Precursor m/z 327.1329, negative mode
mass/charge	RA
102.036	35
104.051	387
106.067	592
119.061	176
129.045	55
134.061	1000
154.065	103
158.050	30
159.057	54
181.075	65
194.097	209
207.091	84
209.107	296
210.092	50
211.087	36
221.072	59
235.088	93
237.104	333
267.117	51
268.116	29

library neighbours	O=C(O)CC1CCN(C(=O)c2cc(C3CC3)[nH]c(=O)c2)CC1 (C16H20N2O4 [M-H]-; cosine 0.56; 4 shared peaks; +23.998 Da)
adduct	[M-H]-
neutral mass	328.1399
formula	C16H19F3N2O2
fragments	209.107 C14H13N2-, 134.061 C8H8NO-, 129.045 C8H5N2-, 119.061 C7H7N2-, 104.051 C7H6N-
smiles	O=C(Nc1cnc2c(c1)COCC2)C1CCCCC1C(F)(F)F
name	rac-(1R,2R)-N-{5H,7H,8H-pyrano[4,3-b]pyridin-3-yl}-2-(trifluoromethyl)cyclohexane-1-carboxamide
instrument	Bruker timsTOF Pro 2
collision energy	60 eV
ccs	177.1
